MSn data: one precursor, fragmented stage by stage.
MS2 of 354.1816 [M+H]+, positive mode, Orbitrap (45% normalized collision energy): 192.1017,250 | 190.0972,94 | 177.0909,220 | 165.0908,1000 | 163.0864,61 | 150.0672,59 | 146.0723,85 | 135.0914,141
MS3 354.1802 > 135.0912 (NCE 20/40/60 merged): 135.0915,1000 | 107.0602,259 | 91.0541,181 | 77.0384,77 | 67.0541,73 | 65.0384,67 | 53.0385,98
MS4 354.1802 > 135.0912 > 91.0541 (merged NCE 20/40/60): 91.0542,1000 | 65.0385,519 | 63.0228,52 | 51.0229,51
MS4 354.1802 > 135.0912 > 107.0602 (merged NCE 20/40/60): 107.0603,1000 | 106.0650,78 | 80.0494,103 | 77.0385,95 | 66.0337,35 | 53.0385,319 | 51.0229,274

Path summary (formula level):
C20H24N3O3+ -(C12H13NO3)-> C8H11N2+ -(CH4N2)-> C7H7+
C20H24N3O3+ -(C12H13NO3)-> C8H11N2+ -(C2H4)-> C6H7N2+
- Elemental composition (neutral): C20H23N3O3
- Structure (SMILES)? C(=O)(c1cc2c(nn1)CCCC2)N1CCc2cc(OC)c(OC)cc2C1
